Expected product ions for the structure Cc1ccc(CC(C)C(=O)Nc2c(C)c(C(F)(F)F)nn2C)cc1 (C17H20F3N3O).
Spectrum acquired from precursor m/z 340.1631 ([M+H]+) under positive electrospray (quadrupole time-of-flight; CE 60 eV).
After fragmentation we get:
[77.0393,8]; [79.0550,10]; [103.0548,8] C8H7+; [105.0704,100] C8H9+; [118.0467,2]; [133.0575,4]; [160.0685,90] C6H8F2N3+; [180.0748,8] C6H9F3N3+
CCS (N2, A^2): 175.7
